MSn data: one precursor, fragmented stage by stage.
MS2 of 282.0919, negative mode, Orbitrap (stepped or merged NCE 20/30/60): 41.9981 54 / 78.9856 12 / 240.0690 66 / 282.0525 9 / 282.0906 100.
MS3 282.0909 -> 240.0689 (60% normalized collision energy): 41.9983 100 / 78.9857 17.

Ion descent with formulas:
C12H16N3O3S- -(CH2N2)-> C11H14NO3S-
{"adduct": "[M-H]-", "formula": "C12H17N3O3S", "smiles": "O=C(N=C(N)N)c1ccc(C(C)C)c(S(C)(=O)=O)c1"}
